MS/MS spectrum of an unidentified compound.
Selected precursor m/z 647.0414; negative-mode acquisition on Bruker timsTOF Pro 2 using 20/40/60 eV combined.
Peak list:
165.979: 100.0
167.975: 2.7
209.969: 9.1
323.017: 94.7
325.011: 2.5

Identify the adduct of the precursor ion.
[2M-H]-
Main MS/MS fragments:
165.979 C7H4NS2-
Write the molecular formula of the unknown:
C13H12N2O4S2
Present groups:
carboxylic acid; amide; morpholine; thiophene; thiazole
Any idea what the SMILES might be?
O=C(O)C1COCCN1C(=O)c1cnc(-c2cccs2)s1
